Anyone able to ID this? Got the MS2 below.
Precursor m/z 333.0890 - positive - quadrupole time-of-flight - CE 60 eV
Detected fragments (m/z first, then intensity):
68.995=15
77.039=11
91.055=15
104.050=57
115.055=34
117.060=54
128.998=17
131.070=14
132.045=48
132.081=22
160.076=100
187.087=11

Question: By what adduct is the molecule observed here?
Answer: [M+H]+
Question: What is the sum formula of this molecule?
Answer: C14H15F3N2O2S
Question: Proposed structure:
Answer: O=C(NCCSC(F)(F)F)c1cccc(N2CCCC2=O)c1
